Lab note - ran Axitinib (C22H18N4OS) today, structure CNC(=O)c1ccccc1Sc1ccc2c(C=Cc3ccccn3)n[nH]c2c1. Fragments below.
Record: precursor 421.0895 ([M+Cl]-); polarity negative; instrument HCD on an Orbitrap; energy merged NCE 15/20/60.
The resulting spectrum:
mz,height,ion
222.0370,0.079,
234.0899,0.258,
249.1132,0.185,
250.0424,0.041,
251.0517,0.060,
252.0587,0.057,
326.0751,0.090,C20H12N3S-
385.1113,1.000,C22H17N4OS-
